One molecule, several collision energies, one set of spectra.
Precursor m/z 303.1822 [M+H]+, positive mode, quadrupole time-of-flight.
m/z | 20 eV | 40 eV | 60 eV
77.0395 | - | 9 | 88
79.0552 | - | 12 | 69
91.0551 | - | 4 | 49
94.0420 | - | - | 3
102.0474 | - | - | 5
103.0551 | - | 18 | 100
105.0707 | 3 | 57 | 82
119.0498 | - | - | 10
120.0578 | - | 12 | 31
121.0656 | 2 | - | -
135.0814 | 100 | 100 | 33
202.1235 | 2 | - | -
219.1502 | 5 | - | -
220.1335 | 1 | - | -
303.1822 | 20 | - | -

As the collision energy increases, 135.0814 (C9H11O+) gives way to 103.0551 (C8H7+) as the dominant ion.
Top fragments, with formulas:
135.0814 C9H11O+, 120.0578 C6H6N3+, 105.0707 C8H9+, 103.0551 C8H7+, 91.0551 C7H7+, 79.0552 C6H7+, 77.0395 C6H5+
Formula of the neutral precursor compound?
C16H22N4O2
Propose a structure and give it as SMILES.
CCC(=O)Nc1nnn(CCc2ccc(OC)cc2)c1CC
